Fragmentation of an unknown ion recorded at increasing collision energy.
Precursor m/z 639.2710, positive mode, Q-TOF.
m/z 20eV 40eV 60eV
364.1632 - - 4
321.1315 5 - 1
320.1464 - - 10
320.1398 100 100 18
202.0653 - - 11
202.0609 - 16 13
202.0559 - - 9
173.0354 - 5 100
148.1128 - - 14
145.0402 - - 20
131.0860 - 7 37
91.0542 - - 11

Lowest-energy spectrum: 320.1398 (C19H18N3O2+) on top. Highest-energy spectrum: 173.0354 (C9H5N2O2+) on top.
adduct	[2M+H]+
fragments	320.1398 C19H18N3O2+; 202.0609 C10H8N3O2+; 173.0354 C9H5N2O2+; 148.1128 C10H14N+; 145.0402 C8H5N2O+; 131.0860 C10H11+; 91.0542 C7H7+
formula	C19H17N3O2
smiles	c1cccc2c(C(=O)N3CCC(c4ccccc4)C3)n[nH]c(=O)c12
name	4-(3-phenylpyrrolidine-1-carbonyl)-1,2-dihydrophthalazin-1-one
